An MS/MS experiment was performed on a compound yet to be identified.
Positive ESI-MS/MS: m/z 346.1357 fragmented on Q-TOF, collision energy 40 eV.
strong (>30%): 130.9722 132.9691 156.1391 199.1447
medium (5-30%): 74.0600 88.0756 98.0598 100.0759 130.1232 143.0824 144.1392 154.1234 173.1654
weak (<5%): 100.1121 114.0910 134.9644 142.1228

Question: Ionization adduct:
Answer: [M+H]+
Question: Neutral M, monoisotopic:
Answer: 345.1278
Question: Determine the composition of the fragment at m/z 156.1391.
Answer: C9H18NO+
Question: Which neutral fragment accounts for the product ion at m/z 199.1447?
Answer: C5H6ClNS
Question: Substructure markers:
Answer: 100.0759 = methylene-morpholinium
Question: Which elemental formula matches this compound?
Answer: C15H24ClN3O2S
Question: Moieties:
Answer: tertiary amine, urea, morpholine, thiophene, aryl chloride
Question: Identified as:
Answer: 3-[(5-chlorothiophen-2-yl)methyl]-1-{[4-(2-methylpropyl)morpholin-2-yl]methyl}urea
Question: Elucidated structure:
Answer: CC(C)CN1CCOC(CNC(=O)NCc2ccc(Cl)s2)C1
